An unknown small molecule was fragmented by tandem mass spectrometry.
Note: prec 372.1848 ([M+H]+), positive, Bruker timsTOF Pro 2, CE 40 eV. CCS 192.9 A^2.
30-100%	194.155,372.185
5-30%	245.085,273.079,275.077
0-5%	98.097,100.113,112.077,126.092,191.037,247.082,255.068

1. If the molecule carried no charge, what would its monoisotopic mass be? 371.1764
2. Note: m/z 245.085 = C14H14ClN2+
3. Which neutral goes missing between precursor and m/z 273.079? C6H13N
4. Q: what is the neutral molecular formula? C21H26ClN3O
5. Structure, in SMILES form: O=C(C1CCN(c2ccnc3cc(Cl)ccc23)CC1)N1CCCCCC1
